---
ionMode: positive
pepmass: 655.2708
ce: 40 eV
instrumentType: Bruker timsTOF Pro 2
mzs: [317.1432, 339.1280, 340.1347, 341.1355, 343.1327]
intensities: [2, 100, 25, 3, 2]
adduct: [2M+Na]+
neutral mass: 316.1399
formula: C15H19F3N2O2
